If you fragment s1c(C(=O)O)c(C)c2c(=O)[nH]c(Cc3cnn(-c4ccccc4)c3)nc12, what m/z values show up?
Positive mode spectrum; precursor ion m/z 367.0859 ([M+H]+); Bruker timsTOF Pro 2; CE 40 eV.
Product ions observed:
over 30%	157.077 [C10H9N2+], 196.007, 223.018
5 to 30%	181.007 [C7H5N2O2S+], 184.007, 203.028, 247.018, 256.018 [C12H6N3O2S+], 274.029 [C12H8N3O3S+], 350.060 [C18H12N3O3S+], 367.086 [C18H15N4O3S+]
up to 5%	77.039 [C6H5+], 104.050, 130.066, 184.088, 219.023, 230.039 [C11H8N3OS+], 237.034, 264.045
